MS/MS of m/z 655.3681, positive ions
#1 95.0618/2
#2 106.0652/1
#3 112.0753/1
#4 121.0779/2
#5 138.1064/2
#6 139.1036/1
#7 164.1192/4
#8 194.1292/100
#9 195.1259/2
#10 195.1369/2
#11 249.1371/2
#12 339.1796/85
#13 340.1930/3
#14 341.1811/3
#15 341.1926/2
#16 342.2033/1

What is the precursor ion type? [2M+Na]+. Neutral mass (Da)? 316.1899. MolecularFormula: C17H24N4O2. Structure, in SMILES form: c1(C2CN(Cc3noc4c3CCCC4)CC2CO)cnn(C)c1. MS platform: Bruker timsTOF Pro 2. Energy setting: stepped 20/40/60 eV. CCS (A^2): 259.7.
